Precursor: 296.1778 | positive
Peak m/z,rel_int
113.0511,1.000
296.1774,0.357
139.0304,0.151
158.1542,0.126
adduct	[M+H]+
neutral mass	295.1696
candidate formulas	C17H26ClNO (+0.8 ppm), C13H27FNO3P (-2.5 ppm), C15H22FN3O2 (+3.1 ppm), C15H25N3OS (-4.4 ppm), C10H23ClFN7 (+6.0 ppm); 14 CHNOPSFCl formulas within 10 ppm
formula	C15H22FN3O2
fragments	158.1542 C9H20NO+, 139.0304 C6H4FN2O+, 113.0511 C5H6FN2+
smiles	CC(C)(C)C1OCCC1CNC(=O)Nc1ccncc1F
instrument	Bruker timsTOF Pro 2
collision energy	20 eV
ccs	178.1
